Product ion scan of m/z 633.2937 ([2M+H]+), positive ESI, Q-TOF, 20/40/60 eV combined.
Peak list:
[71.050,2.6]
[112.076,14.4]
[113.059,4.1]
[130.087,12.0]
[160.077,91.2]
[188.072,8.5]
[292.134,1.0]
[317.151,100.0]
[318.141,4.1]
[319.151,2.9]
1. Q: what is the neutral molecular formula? C17H20N2O4
2. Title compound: 2-{3-[2-(5-methoxy-1H-indol-3-yl)acetamido]cyclobutyl}acetic acid
3. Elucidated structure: COc1ccc2[nH]cc(CC(=O)NC3CC(CC(=O)O)C3)c2c1
